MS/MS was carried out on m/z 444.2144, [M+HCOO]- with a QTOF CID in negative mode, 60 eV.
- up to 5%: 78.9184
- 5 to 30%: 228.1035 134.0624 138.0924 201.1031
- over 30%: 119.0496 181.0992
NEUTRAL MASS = 399.2158
FORMULA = C22H29N3O4
PRECURSOR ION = C23H30N3O6-
RDBE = 10
SMILES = CC(NC(=O)N1CC2CC3CC2C1C3O)c1ccc(OCC(=O)NC2CC2)cc1
